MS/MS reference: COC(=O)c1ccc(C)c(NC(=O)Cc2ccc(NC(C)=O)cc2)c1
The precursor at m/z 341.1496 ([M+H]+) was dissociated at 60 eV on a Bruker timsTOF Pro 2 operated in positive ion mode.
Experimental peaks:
strong (>30%): 106.066
medium (5-30%): 77.039 79.055 195.093 196.100
weak (<5%): 107.050 134.061 148.076 180.082 194.097
